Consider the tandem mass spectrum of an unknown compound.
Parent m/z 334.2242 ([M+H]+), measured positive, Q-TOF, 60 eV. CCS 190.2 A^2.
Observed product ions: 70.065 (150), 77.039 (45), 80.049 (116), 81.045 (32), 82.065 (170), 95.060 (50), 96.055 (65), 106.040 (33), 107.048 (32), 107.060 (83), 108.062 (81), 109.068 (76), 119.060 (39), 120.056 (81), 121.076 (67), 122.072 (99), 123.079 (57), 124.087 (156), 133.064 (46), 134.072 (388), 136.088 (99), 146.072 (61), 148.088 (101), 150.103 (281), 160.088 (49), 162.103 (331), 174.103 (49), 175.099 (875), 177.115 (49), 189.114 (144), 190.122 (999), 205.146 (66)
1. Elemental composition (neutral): C17H27N5O2
2. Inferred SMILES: CC1CN(C(=O)CN2CCN(c3cc(C4CC4)n[nH]3)CC2)CCO1
